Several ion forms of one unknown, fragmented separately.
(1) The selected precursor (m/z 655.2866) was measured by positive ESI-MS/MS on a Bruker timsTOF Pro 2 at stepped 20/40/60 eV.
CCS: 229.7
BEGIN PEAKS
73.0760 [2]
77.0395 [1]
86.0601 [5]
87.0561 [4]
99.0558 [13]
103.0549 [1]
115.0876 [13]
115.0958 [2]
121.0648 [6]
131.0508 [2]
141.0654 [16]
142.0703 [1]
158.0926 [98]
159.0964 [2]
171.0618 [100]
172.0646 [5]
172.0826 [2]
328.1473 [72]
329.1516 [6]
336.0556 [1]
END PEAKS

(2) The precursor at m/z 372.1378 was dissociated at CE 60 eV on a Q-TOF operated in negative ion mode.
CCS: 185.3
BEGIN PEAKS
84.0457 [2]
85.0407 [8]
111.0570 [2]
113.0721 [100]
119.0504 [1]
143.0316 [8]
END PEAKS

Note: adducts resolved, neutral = 327.1397 from 655.2866 as [2M+H]+; 327.1396 from 372.1378 as [M+HCOO]-.
Composition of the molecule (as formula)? C15H19F2N3O3
Identify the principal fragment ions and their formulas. from the [2M+H]+ precursor, 171.0618 C9H9F2O+, 158.0926 C6H12N3O2+, 141.0654 C6H9N2O2+, 115.0876 C5H11N2O+, 99.0558 C4H7N2O+
Resolved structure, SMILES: CC(NC(=O)N1CCNC(=O)CC1)c1ccc(OC(F)F)cc1
